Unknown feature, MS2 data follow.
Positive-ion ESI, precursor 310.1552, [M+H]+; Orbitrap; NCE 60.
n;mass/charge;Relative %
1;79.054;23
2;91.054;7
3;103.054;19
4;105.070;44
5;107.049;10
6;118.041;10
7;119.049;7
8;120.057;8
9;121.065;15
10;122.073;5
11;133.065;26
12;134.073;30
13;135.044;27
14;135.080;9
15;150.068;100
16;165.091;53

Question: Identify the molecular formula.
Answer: C18H19N3O2
Question: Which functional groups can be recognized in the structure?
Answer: methoxy; aniline nitrogen; benzene ring
Question: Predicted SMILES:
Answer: COc1ccc(CCNc2cnc3ccccc3n2)cc1OC
